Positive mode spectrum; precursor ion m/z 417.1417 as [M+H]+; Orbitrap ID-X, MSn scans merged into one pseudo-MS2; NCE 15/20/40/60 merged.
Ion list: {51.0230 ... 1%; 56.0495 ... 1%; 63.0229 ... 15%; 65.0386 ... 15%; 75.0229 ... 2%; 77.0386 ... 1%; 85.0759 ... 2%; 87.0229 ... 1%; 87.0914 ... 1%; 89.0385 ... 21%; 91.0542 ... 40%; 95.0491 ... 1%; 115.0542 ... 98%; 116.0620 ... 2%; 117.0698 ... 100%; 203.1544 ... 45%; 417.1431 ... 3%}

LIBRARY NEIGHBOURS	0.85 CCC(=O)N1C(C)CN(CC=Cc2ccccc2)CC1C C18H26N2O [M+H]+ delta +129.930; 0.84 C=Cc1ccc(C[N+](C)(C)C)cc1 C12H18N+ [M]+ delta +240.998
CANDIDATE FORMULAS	C26H22FO2P (+0.7 ppm), C20H24N4O2S2 (+0.9 ppm), C19H28O6S2 (+4.1 ppm); 97 CHNOPSFCl formulas within 5 ppm
FORMULA	C20H24N4O2S2
DIAGNOSTIC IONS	91.0542 = benzyl/tropylium
GROUPS	tertiary amine; aniline nitrogen; sulfonamide; benzene ring; piperazine
SMILES	NS(=O)(=O)c1ccc(NC(=S)N2CCN(CC=Cc3ccccc3)CC2)cc1
